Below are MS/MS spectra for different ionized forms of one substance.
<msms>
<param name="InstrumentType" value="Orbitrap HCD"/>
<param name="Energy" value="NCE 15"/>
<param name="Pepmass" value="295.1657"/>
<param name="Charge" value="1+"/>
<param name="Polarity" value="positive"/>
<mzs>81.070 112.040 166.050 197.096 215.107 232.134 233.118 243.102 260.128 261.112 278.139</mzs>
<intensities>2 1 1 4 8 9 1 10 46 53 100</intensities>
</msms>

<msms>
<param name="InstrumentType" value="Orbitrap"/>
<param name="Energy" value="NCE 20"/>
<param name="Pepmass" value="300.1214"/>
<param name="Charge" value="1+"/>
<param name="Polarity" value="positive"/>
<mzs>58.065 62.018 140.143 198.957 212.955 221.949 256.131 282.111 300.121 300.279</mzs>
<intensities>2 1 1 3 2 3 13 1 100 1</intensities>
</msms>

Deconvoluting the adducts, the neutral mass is 277.1319 from 295.1657 as [M+NH4]+, 277.1322 from 300.1214 as [M+Na]+.
Which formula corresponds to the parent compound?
C15H19NO4
What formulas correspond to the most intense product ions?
from the [M+NH4]+ precursor, 278.139 C15H20NO4+, 261.112 C15H17O4+, 260.128 C15H18NO3+, 243.102 C15H15O3+, 232.134 C14H18NO2+
Assigned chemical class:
Terpene lactones
Proposed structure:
CC(=CC(=O)CC12C(=O)OC3(C)CCC1CC32)C(N)=O
Structure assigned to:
Pinthunamide
